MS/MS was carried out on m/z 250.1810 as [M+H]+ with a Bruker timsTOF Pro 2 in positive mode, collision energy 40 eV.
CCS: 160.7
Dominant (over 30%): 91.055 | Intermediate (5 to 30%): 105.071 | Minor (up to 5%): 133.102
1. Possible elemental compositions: C12H24FNO3 (-1.2 ppm), C15H23NO2 (+3.4 ppm), C10H24ClN5 (+6.8 ppm); 5 CHNOPSFCl formulas within 10 ppm
2. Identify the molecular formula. C15H23NO2
3. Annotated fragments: 91.055 C7H7+
4. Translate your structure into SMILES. COC(C)CC(=O)NC(c1ccccc1)C(C)C
